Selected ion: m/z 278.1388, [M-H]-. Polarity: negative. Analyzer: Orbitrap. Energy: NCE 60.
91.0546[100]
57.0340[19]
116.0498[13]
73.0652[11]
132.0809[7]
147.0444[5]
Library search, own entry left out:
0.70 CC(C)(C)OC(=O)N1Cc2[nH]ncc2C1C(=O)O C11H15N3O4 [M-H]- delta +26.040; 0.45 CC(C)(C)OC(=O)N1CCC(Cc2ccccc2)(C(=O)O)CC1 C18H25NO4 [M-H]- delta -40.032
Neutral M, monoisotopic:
279.1471
Formulas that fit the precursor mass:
C16H22FNS (+1.4 ppm), C8H18FN7O3 (+2.0 ppm), C15H21NO4 (-3.5 ppm); 6 CHNOPSFCl formulas within 5 ppm
Which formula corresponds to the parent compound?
C15H21NO4
Note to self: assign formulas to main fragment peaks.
116.0498 C8H6N-, 91.0546 C7H7-, 57.0340 C3H5O-
Which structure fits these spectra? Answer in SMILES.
CN(C(=O)OC(C)(C)C)C(Cc1ccccc1)C(=O)O
Which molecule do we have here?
Boc-N-Me-Phe-OH
